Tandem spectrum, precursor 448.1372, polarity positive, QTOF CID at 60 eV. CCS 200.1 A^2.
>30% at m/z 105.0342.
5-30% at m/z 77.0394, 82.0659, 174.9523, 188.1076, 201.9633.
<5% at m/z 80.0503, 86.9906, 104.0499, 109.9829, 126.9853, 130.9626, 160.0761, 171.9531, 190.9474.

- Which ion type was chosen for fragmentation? [M+H]+
- Exact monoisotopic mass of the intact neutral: 447.1286
- Which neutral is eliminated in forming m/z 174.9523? C16H23N3O
- Empirical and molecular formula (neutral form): C21H25N3O4S2
- Index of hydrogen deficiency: 11
- Substructures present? amide; sulfonamide; benzene ring; piperidine; pyrrolidine; thiophene
- In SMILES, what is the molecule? O=C(NC1CCN(C(=O)c2sccc2S(=O)(=O)N2CCCC2)CC1)c1ccccc1
